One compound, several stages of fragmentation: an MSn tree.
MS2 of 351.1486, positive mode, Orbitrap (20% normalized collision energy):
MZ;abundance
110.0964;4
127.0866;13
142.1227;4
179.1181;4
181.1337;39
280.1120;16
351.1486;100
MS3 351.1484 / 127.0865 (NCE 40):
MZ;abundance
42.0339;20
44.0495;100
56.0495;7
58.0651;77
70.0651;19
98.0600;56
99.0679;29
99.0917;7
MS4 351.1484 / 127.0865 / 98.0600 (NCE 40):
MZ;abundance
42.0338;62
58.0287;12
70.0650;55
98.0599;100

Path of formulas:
C16H23N4O3S+, minus C10H12N2O2S gives C6H11N2O+, minus CH3N gives C5H8NO+
ADDUCT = [M+H]+
FORMULA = C16H22N4O3S
SMILES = C(N)(=O)c1ccc(C(=O)NC2CCN(C3CCN(C)C3=O)CC2)s1
